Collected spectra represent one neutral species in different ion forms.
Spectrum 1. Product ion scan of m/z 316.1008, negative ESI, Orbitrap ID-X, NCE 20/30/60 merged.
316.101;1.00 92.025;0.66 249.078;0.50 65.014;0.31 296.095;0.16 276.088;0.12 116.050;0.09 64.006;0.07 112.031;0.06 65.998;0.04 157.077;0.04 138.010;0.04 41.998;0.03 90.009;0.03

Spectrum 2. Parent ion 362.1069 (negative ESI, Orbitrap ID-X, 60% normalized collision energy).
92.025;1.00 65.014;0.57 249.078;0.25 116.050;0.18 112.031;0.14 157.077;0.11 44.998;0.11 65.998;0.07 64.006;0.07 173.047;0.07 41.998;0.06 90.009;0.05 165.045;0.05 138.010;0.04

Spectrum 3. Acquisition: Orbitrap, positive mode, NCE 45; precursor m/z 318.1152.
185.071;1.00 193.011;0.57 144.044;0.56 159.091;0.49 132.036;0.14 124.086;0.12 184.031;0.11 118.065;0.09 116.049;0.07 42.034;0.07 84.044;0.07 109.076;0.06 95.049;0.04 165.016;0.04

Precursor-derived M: 317.1081 from 316.1008 as [M-H]-; 317.1087 from 362.1069 as [M+HCOO]-; 317.1079 from 318.1152 as [M+H]+.
Anyone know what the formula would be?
C15H13F2N5O
Main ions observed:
from the [M+H]+ precursor, 185.071 C11H9N2O+, 159.091 C10H11N2+, 132.036 C4H4F2N3+
Inferred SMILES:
Cc1nn(-c2ccccc2)cc1C(=O)Nc1cnn(C(F)F)c1
